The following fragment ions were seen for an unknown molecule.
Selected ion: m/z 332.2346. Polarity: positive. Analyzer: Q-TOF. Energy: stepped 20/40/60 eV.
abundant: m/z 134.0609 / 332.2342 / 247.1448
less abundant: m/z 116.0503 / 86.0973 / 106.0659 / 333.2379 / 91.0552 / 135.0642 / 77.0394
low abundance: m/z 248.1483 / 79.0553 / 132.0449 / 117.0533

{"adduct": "[M+H]+", "formula": "C19H29N3O2", "name": "2-(methylamino)-N-{[4-(piperidin-1-yl)oxan-4-yl]methyl}benzamide", "smiles": "CNc1ccccc1C(=O)NCC1(N2CCCCC2)CCOCC1"}
